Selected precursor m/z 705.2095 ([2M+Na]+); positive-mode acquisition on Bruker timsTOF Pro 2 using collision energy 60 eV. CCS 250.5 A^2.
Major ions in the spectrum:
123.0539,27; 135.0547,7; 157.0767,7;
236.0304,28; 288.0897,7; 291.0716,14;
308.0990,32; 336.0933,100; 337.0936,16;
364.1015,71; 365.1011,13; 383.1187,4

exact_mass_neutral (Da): 341.1100. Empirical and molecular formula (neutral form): C14H14F3N5O2. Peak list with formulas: 123.0539 C4H8N2NaO+. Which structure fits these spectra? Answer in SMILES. NC(=O)CCCNC(=O)c1cn(-c2ccccc2C(F)(F)F)nn1.
